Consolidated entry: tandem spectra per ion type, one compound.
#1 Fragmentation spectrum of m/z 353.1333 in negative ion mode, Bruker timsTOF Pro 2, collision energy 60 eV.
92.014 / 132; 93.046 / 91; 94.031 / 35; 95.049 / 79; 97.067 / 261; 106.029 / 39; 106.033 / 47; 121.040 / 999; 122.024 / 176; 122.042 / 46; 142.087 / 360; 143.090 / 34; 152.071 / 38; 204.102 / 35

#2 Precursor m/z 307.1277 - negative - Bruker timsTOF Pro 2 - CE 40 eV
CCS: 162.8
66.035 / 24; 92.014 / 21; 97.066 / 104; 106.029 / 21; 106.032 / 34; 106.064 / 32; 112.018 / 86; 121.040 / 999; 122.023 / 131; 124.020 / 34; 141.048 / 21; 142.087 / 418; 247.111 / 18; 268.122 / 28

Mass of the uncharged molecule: 308.1351 from 353.1333 as [M+HCOO]-; 308.1350 from 307.1277 as [M-H]-.
- Empirical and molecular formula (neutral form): C13H19F3N2O3
- Fragment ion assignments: from the [M-H]- precursor, 142.087 C7H12NO2-, 122.023 C4H3F3N-, 121.040 C6H5N2O-, 106.064 C7H8N-, 97.066 C6H9O-
- Proposed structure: NC(=O)C1CN(C(=O)C2(O)CCCCC2)CC1C(F)(F)F
